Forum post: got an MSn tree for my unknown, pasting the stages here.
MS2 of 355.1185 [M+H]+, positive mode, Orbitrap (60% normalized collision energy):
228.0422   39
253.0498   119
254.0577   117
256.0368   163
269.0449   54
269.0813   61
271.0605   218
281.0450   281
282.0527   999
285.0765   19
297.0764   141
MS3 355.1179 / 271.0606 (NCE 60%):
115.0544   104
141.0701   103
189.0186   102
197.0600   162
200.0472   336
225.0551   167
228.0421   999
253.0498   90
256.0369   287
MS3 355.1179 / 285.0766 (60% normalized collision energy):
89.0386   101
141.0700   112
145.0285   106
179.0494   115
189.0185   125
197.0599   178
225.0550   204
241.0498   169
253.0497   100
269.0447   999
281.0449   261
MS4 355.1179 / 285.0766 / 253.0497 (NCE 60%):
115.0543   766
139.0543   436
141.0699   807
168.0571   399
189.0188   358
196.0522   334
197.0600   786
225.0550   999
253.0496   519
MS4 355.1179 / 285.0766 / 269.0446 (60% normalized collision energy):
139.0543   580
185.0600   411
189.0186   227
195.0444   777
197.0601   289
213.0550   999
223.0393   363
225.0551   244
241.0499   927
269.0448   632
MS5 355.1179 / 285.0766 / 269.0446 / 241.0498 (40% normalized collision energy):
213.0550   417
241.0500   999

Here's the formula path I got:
C20H19O6+, minus C5H8O gives C15H11O5+
C20H19O6+, minus C4H6O gives C16H13O5+, minus CH4O gives C15H9O4+
C20H19O6+, minus C4H6O gives C16H13O5+, minus CH4 gives C15H9O5+, minus CO gives C14H9O4+
Formula	C20H18O6
Smiles	c12cc3c(c(O)c1c(=O)c1c(OC)cccc1o2)C1CCCC(C)(O3)O1
Name	Chaetoxanthone B
